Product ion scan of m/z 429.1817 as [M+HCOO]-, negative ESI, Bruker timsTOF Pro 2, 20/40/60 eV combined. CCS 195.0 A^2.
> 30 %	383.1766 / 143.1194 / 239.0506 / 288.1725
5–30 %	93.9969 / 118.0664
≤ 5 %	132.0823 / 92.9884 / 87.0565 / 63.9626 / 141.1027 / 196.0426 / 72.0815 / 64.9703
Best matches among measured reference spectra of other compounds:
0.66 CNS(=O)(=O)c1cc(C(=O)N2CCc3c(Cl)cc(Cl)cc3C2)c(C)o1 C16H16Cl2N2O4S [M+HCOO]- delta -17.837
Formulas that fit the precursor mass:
C17H34ClO5P (+0.7 ppm), C17H28N4O4S (+1.0 ppm), C16H30ClFN2O5 (+2.0 ppm), C15H30FN2O6P (+2.5 ppm), C17H28F4N2OS (-6.1 ppm); 77 CHNOPSFCl formulas within 10 ppm
Provide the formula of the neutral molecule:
C17H28N4O4S
Annotated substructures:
amide; sulfonamide; urea; benzene ring
Structure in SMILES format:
O=S(=O)(Cc1ccc(CNC(=O)N(C)CC(=O)NC(C)(C)C)cc1)NC
